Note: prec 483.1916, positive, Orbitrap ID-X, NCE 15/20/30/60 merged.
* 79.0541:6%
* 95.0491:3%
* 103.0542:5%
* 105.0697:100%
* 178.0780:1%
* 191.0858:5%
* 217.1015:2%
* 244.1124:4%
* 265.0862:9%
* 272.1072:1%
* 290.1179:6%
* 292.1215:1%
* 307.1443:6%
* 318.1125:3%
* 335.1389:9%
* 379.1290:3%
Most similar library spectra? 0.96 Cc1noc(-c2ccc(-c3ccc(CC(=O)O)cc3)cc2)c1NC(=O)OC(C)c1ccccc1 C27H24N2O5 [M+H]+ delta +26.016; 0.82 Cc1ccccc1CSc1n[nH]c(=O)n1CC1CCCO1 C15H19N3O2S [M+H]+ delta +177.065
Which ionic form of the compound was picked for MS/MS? [M+H]+
State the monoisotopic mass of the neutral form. 482.1842
Formulas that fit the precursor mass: C29H26N2O5 (+0.3 ppm), C18H30F3N6O2PS (+0.5 ppm), C19H36Cl2N6S2 (+4.8 ppm); 155 CHNOPSFCl formulas within 5 ppm
What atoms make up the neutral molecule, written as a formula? C29H26N2O5
Interpreted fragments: 335.1389 C20H19N2O3+; 307.1443 C19H19N2O2+; 105.0697 C8H9+
Top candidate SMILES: Cc1noc(-c2ccc(-c3ccc(C4(C(=O)O)CC4)cc3)cc2)c1NC(=O)OC(C)c1ccccc1
